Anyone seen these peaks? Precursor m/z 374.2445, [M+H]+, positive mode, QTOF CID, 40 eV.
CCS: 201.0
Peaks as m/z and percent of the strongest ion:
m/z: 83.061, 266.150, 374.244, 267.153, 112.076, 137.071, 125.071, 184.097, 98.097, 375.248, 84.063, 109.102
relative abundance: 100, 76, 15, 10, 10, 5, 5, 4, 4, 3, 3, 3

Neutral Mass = 373.2365
Precursor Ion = C21H32N3O3+
Fragments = 266.150 C13H20N3O3+, 184.097 C9H14NO3+, 137.071 C7H9N2O+, 125.071 C6H9N2O+, 112.076 C6H10NO+, 98.097 C6H12N+, 83.061 C4H7N2+
Formula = C21H31N3O3
Rdbe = 8
Smiles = CCCN1C(=O)CCC(C(=O)OCC2CC3CCCC32)C1c1cncn1C
